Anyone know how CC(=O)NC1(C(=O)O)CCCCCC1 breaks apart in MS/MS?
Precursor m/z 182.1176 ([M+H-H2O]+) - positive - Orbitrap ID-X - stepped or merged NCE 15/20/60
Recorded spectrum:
43.018 [4.2%] C2H3O+
55.054 [3.2%] C4H7+
56.049 [3.2%] C3H6N+
67.054 [7.7%] C5H7+
69.070 [2.9%] C5H9+
95.085 [16.2%] C7H11+
112.112 [100.0%] C7H14N+
154.123 [67.3%] C9H16NO+
